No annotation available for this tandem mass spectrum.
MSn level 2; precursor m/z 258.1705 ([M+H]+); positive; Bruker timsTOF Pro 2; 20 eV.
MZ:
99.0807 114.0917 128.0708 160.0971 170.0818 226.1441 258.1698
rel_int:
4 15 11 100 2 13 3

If [M+H]+ is correct, the neutral compound is 258.1705 - 1.0073 = 257.1632 Da.
Candidates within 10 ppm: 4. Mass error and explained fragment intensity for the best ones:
C13H23NO4 +2.0 ppm, 100%
C14H19N5 -3.2 ppm, 0%
C14H24FNS +7.3 ppm, 0%
C11H20FN5O -7.6 ppm, 13%
Checked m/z 160.0971 again - fits C7H14NO3+ under C13H23NO4, nothing fits under C11H20FN5O.
The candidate C13H23NO4 wins on explained fragment intensity; error +2.0 ppm, RDBE 3.
With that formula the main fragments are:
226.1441 C12H20NO3+, loss of methanol (CH4O)
160.0971 C7H14NO3+, loss of C6H10O
128.0708 C6H10NO2+, loss of C7H14O2
114.0917 C6H12NO+, loss of C7H12O3
99.0807 C6H11O+, loss of C7H13NO3
Each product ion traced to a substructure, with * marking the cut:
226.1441 *CC1(C(=O)O)CCCN1C(=O)CC(C)(C)C
160.0971 *N1CCCC1(COC)C(=O)O
128.0708 *CC1(C(=O)O)CCCN1*
99.0807 *C(=O)CC(C)(C)C
Formula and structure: C13H23NO4; O(C)CC1(C(=O)O)CCCN1C(=O)CC(C)(C)C
